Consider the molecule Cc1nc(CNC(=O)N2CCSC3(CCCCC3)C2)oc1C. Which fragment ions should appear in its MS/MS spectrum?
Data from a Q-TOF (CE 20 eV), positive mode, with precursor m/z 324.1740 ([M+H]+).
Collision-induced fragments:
strong (>30%): 172.1159 153.0664
medium (5-30%): 324.1745 110.0603
weak (<5%): 198.0947 174.1118 95.0857
